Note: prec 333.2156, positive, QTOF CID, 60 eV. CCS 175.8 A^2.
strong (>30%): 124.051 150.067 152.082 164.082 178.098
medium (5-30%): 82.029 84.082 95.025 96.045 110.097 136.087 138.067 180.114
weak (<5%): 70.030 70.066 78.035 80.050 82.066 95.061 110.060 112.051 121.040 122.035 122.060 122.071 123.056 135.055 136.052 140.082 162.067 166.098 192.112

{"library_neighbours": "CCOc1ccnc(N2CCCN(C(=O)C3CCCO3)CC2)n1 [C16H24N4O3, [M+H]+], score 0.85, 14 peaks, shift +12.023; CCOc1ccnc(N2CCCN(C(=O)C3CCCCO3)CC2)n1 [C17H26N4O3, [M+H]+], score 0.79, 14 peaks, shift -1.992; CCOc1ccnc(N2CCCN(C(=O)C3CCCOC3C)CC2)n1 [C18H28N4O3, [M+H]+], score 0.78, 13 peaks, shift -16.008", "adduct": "[M+H]+", "formula": "C15H24N8O", "fragments": "164.082 C8H10N3O+, 152.082 C7H10N3O+, 124.051 C5H6N3O+", "name": "1-(4-ethoxypyrimidin-2-yl)-4-[1-(1-methyl-1H-1,2,3,4-tetrazol-5-yl)ethyl]-1,4-diazepane", "smiles": "CCOc1ccnc(N2CCCN(C(C)c3nnnn3C)CC2)n1"}
